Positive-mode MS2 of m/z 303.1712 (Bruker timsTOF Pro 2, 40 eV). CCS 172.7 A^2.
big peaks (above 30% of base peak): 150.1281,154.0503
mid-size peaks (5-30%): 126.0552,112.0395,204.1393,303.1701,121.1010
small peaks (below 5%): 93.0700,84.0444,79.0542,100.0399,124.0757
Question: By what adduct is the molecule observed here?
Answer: [M+H]+
Question: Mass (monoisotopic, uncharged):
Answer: 302.1630
Question: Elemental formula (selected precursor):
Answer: C17H23N2O3+
Question: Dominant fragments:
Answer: 154.0503 C7H8NO3+, 150.1281 C10H16N+, 126.0552 C6H8NO2+
Question: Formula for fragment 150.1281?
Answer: C10H16N+
Question: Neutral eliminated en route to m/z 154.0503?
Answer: C10H15N
Question: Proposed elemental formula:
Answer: C17H22N2O3
Question: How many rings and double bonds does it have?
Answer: 8
Question: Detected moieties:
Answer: amide, imide, pyrrolidine
Question: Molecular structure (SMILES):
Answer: O=C(CCN1C(=O)CCC1=O)N1CC2C3C=CC(CC3)C2C1
Question: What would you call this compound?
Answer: 1-(3-{4-azatricyclo[5.2.2.0,2,6]undec-8-en-4-yl}-3-oxopropyl)pyrrolidine-2,5-dione
